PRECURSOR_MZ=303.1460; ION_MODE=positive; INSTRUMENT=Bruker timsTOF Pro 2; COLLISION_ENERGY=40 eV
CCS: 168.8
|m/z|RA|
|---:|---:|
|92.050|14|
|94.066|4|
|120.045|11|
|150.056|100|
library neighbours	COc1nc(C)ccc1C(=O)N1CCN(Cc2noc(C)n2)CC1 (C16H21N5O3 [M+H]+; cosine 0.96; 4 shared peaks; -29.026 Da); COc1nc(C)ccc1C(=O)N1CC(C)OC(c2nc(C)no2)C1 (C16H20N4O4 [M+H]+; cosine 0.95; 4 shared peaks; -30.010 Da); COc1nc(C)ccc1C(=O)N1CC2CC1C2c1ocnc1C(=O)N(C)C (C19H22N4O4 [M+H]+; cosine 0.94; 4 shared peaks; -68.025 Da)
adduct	[M+H]+
neutral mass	302.1379
formula	C15H18N4O3
groups	amide; alcohol; methoxy; pyridine; pyrazole
smiles	COc1nc(C)ccc1C(=O)NC1CC(O)C1n1cccn1
name	N-[(1S,2R,3R)-3-hydroxy-2-(1H-pyrazol-1-yl)cyclobutyl]-2-methoxy-6-methylpyridine-3-carboxamide
